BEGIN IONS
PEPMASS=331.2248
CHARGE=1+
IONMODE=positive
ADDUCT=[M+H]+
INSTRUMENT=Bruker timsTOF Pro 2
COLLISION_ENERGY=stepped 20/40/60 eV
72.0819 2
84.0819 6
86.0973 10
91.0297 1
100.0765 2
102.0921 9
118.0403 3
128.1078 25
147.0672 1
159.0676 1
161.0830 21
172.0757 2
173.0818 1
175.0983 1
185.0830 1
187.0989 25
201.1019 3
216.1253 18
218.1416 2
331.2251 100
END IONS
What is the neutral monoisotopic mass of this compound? 330.2168. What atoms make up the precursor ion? C17H27N6O+. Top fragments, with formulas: 187.0989 C10H11N4+, 161.0830 C8H9N4+, 128.1078 C7H14NO+. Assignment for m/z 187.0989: C10H11N4+. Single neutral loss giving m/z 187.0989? C7H16N2O. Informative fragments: 100.0765 = methylene-morpholinium. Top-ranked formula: C17H26N6O. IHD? 8. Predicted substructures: tertiary amine, aniline nitrogen, nitrile, piperazine, morpholine, pyrimidine. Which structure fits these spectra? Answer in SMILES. CCN1CCOC(CN2CCN(c3nc(C)cc(C#N)n3)CC2)C1. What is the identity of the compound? 2-{4-[(4-ethylmorpholin-2-yl)methyl]piperazin-1-yl}-6-methylpyrimidine-4-carbonitrile.
